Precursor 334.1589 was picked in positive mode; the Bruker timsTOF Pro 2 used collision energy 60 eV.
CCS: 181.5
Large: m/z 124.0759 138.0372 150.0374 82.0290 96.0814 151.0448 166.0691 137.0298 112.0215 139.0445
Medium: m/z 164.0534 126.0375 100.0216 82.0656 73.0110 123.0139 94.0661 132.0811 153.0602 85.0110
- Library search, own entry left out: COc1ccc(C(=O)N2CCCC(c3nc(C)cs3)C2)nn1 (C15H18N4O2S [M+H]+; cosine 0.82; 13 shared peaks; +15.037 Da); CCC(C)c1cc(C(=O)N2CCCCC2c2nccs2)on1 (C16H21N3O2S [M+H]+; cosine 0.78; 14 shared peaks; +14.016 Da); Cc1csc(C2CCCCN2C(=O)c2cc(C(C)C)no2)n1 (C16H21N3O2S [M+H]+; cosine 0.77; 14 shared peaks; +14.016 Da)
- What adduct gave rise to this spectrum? [M+H]+
- Neutral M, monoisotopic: 333.1511
- Formulas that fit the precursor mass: C17H20F5N (+0.1 ppm), C25H19N (-0.4 ppm), C17H23N3O2S (+1.6 ppm), C14H24FN3O3S (-1.9 ppm), C17H20FN3O3 (+8.3 ppm); 45 CHNOPSFCl formulas within 10 ppm
- Molecular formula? C17H23N3O2S
- Annotate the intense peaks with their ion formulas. 150.0374 C8H8NS+; 138.0372 C7H8NS+; 124.0759 C7H10NO+; 96.0814 C6H10N+; 82.0290 C4H4NO+
- Putative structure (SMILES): Cc1cnc(C2CCN(C(=O)c3oc(C(C)C)nc3C)CC2)s1
